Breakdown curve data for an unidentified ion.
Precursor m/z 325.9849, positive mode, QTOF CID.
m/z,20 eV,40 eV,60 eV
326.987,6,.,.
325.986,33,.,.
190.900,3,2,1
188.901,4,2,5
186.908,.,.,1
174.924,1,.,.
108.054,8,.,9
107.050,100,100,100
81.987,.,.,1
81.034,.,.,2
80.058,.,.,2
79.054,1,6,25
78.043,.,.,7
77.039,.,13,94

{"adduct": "[M+H]+", "formula": "C13H12BrNO2S", "smiles": "Brc1cc(C(=O)N(C)Cc2cccc(O)c2)cs1"}
